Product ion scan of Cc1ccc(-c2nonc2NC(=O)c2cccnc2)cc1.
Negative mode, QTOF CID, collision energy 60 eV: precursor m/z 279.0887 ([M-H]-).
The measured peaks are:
strong (>30%): 78.0355 [C5H4N-] 146.0360
medium (5-30%): 90.0350 [C6H4N-] 147.0467
CCS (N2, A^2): 165.2
